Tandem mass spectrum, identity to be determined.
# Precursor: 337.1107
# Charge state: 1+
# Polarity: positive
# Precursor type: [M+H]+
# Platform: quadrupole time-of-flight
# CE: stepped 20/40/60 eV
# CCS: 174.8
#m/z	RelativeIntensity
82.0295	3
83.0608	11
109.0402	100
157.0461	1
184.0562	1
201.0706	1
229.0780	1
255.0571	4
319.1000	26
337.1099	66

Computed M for [M+H]+: 337.1107 - 1.0073 = 336.1034
Considering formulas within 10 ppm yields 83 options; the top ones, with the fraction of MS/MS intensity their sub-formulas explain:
C15H14F2N4O3 +0.1 ppm, 100%
C10H20N6O3S2 -1.2 ppm, 100%
C10H12N10O4 -2.6 ppm, 100%
C18H13FN4O2 +3.5 ppm, 100%
The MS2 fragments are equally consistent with C18H13FN4O2 and with C10H12N10O4; C18H13FN4O2 is the formula (+3.5 ppm, RDBE 14).
The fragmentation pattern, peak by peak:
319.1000 C18H12FN4O+, loss of water (H2O)
255.0571 C14H8FN2O2+, loss of C4H6N2
109.0402 C5H5N2O+, loss of C13H9FN2O
83.0608 C4H7N2+, loss of C14H7FN2O2
Fragment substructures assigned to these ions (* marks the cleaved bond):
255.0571 *C(=O)Nc1ccc(Oc2ccccc2C#N)c(F)c1
109.0402 *C(=O)c1cnn(C)c1
83.0608 *c1cnn(C)c1
What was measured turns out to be Cn1cc(C(=O)Nc2ccc(Oc3ccccc3C#N)c(F)c2)cn1, i.e. C18H13FN4O2.
